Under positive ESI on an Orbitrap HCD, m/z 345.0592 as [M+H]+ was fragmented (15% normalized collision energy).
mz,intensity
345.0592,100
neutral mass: 344.0524
formula: C17H17BrN2O
